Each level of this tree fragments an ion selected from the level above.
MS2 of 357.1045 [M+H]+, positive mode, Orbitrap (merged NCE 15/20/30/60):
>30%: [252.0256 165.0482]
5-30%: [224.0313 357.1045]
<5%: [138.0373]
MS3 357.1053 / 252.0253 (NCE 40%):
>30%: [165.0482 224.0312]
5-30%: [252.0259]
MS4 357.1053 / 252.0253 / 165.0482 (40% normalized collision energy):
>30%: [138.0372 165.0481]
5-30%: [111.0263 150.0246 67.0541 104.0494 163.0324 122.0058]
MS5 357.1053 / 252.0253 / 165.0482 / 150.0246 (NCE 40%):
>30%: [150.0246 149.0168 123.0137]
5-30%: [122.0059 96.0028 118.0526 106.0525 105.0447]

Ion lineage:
C14H21N4O3S2+, minus C4H11NO2 gives C10H10N3OS2+, minus C2HNOS gives C8H9N2S+, minus CH3 gives C7H6N2S+
Formula	C14H20N4O3S2
Smiles	Cc1sc2nc(SCC(=O)NCCOCCO)nc(N)c2c1C
